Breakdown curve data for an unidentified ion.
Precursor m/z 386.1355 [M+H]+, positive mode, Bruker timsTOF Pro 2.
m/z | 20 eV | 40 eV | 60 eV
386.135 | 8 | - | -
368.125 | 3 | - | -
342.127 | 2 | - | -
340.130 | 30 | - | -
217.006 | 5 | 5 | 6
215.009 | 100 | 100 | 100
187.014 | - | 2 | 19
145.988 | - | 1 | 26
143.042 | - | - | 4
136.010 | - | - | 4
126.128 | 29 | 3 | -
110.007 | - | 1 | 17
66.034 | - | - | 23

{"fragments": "340.130 C16H20F2N3OS+, 215.009 C8H5F2N2OS+, 126.128 C8H16N+, 66.034 C4H4N+", "formula": "C17H21F2N3O3S", "smiles": "Cn1nc(C(F)F)c2cc(C(=O)NC(CC3CCCCC3)C(=O)O)sc21"}
